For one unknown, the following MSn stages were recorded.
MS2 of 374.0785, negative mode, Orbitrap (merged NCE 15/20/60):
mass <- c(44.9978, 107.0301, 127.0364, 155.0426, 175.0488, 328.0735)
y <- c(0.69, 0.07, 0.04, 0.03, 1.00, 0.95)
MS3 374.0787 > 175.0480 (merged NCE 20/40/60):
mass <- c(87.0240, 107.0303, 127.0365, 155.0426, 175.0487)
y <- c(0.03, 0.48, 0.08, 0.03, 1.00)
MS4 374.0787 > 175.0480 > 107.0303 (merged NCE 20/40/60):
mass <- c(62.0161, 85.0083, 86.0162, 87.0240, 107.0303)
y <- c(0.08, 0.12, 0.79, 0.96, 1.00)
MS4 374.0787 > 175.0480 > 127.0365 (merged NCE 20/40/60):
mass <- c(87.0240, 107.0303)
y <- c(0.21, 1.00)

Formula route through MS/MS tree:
C15H15F3N3O3S- -(C8H9NO3S)-> C7H6F3N2- -(FHN2)-> C7H5F2-
1. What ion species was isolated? [M+HCOO]-
2. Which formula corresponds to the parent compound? C14H14F3N3OS
3. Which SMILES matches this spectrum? C1CC1c1cc(C(F)(F)F)nn1CCNC(=O)c1ccsc1
